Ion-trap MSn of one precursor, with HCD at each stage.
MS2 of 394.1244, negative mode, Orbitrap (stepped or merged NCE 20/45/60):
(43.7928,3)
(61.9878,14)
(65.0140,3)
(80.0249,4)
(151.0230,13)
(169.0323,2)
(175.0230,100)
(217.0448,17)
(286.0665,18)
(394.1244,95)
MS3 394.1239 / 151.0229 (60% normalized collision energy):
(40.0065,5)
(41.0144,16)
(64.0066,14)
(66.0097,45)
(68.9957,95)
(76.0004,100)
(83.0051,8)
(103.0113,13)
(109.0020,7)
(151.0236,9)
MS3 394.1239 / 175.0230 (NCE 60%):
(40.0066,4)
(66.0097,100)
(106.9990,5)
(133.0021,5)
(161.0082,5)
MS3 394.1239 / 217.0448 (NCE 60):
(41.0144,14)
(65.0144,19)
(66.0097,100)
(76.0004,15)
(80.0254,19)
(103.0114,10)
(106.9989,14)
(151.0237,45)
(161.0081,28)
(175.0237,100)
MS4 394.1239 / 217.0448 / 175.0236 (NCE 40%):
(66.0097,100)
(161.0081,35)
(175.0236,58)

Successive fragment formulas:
C16H15F3N7O2-, minus C10H11NO2 gives C6H4F3N6-, minus CH2N2 gives C5H2F3N4-
{"adduct": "[M-H]-", "formula": "C16H16F3N7O2", "smiles": "OCC(Cc1ccccc1)NC(=O)c1nc(C)n(-c2n[nH]c(C(F)(F)F)n2)n1"}
